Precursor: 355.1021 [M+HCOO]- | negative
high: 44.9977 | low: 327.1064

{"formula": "C14H13F3N4O", "precursor_ion": "C15H14F3N4O3-", "name": "5-{3-[(1H-imidazol-1-yl)methyl]azetidine-1-carbonyl}-2-(trifluoromethyl)pyridine", "smiles": "O=C(c1ccc(C(F)(F)F)nc1)N1CC(Cn2ccnc2)C1", "instrument": "Orbitrap ID-X", "collision_energy": "NCE 20"}
